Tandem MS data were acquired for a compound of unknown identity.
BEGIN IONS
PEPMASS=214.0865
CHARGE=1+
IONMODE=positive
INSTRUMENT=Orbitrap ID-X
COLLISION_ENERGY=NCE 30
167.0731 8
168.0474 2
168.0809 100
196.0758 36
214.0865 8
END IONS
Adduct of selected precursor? [M+H]+
Provide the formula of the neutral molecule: C13H11NO2
Identify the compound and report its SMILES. O=C(O)C1(c2nccc3ccccc23)CC1
